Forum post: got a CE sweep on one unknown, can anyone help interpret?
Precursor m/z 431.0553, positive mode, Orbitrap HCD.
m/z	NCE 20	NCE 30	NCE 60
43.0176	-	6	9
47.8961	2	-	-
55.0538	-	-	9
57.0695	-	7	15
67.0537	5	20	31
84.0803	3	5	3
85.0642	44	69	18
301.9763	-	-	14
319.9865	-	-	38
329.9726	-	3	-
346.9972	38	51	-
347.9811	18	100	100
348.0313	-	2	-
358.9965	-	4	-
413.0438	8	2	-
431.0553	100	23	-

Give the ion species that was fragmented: [M+H]+. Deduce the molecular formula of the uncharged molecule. C17H14ClF3N4O2S. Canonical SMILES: O=C(NCC1CCCO1)c1nn2c(C(F)(F)F)cc(-c3cccs3)nc2c1Cl.
